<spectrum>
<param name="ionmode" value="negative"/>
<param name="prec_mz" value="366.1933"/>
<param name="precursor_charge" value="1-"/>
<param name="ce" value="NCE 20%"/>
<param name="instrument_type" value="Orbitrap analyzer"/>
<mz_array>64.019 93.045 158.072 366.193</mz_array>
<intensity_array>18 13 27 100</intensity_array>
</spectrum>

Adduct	[M-H]-
Formula	C20H25N5O2
Smiles	Cc1c(C(=O)NC2CCN(C(=O)C3CC3)CC2C)cnn1-c1ccncc1
